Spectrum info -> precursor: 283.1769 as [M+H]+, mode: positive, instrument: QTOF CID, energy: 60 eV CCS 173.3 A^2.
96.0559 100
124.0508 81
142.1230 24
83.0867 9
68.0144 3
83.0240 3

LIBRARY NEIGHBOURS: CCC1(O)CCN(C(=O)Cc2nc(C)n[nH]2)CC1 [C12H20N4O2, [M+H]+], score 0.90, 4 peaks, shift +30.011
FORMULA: C13H22N4O3
PRECURSOR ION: C13H23N4O3+
FRAGMENTS: 142.1230 C8H16NO+; 124.0508 C5H6N3O+; 96.0559 C4H6N3+; 83.0867 C6H11+; 68.0144 C3H2NO+
SMILES: Cc1n[nH]c(CC(=O)NCC(CC(=O)O)CC(C)C)n1
